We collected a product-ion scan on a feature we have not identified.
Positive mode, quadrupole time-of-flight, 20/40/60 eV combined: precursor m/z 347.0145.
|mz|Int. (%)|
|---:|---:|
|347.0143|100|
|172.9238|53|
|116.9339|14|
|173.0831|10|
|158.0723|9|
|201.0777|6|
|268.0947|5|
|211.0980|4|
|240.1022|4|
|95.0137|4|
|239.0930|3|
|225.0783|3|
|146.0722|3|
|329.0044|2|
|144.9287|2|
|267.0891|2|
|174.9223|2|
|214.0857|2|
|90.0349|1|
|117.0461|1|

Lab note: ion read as [M+H]+, so M = 347.0145 - 1.0073 = 346.0072 Da.
Elemental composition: C14H11BrN4O2, +2.0 ppm, RDBE 11.
Going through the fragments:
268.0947 C14H12N4O2+, loss of a bromine radical (Br)
211.0980 C12H11N4+, loss of C2HBrO2
201.0777 C10H9N4O+, loss of C4H3BrO
173.0831 C9H9N4+, loss of C5H3BrO2
172.9238 C5H2BrO2+, loss of C9H10N4
158.0723 C9H8N3+, loss of C5H4BrNO2
116.9339 C3H2Br+, loss of C11H10N4O2
Which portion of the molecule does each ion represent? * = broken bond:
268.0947 *c1ccc(C(=O)Nc2cccc(-c3ncn(C)n3)c2)o1
201.0777 *C(=O)Nc1cccc(-c2ncn(C)n2)c1
173.0831 *Nc1cccc(-c2ncn(C)n2)c1
172.9238 *C(=O)c1ccc(Br)o1
Spectrum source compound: Cn1cnc(-c2cccc(NC(=O)c3ccc(Br)o3)c2)n1, C14H11BrN4O2.
